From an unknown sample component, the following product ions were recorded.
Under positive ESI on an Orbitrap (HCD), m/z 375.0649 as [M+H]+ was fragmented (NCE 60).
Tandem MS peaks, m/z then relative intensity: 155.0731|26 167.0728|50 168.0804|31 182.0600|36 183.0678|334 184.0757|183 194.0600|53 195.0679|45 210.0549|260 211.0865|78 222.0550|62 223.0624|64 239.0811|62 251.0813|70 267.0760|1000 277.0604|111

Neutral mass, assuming [M+H]+: 375.0649 - 1.0073 = 374.0576 Da.
Of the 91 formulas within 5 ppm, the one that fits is C17H14N2O6S (+1.0 ppm, RDBE 12).
The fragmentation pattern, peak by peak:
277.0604 C16H9N2O3+, loss of CH6O3S
267.0760 C15H11N2O3+, loss of C2H4O3S
251.0813 C15H11N2O2+, loss of C2H4O4S
239.0811 C14H11N2O2+, loss of C3H4O4S
222.0550 C14H8NO2+, loss of C3H7NO4S
Assigned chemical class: Organoheterocyclic compounds > Benzopyrans > 1-benzopyrans
Verdict: Iguratimod, formula C17H14N2O6S, SMILES CS(=O)(=O)Nc1cc2occ(NC=O)c(=O)c2cc1Oc1ccccc1.
